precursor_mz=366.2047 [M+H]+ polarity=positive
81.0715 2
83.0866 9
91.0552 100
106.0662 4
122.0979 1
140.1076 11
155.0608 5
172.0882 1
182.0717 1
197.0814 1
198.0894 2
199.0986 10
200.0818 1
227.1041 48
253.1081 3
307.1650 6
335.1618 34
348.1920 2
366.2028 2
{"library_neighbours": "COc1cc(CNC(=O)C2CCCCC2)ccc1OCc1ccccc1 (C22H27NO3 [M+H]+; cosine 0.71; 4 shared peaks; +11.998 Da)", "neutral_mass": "365.1964", "candidate_formulas": "C19H23N7O (+2.8 ppm), C11H24F5N7O (+3.2 ppm), C18H27N3O5 (+6.4 ppm); 39 CHNOPSFCl formulas within 10 ppm", "formula": "C19H23N7O", "fragments": "335.1618 C18H19N6O+, 227.1041 C11H11N6+, 91.0552 C7H7+", "smiles": "CNC(=O)C1CCC(Nc2ncnc3c2nnn3Cc2ccccc2)CC1", "instrument": "Bruker timsTOF Pro 2", "collision_energy": "40 eV", "ccs": "193.0"}
